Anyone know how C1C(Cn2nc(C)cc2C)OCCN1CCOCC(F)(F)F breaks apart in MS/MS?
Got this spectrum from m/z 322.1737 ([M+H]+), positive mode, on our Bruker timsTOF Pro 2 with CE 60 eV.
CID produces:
68.0495 [4] (C4H6N+)
79.0545 [5]
80.0498 [4] (C5H6N+)
82.0655 [9] (C5H8N+)
83.0108 [10] (C2H2F3+)
94.0652 [8] (C6H8N+)
95.0606 [7] (C5H7N2+)
97.0765 [18] (C5H9N2+)
98.0600 [4] (C5H8NO+)
108.0813 [6] (C7H10N+)
109.0764 [79] (C6H9N2+)
123.0923 [10]
127.0372 [29] (C4H6F3O+)
135.0923 [70]
153.1031 [100]
170.0793 [5] (C6H11F3NO+)
184.0953 [5] (C7H13F3NO+)
CCS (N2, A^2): 163.3
